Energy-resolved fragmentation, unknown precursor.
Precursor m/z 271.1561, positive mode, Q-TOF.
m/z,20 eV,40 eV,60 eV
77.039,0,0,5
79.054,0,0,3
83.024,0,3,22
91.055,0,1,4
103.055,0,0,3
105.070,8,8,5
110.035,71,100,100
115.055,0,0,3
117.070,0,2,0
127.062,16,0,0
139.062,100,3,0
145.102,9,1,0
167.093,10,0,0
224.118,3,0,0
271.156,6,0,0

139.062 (C5H7N4O+) is most intense at low collision energy but is overtaken by 110.035 (C4H4N3O+) at high collision energy.
1. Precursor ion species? [M+H]+
2. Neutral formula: C15H18N4O
3. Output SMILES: Cn1cnc(C(=O)N2CC(C)(C)C2c2ccccc2)n1
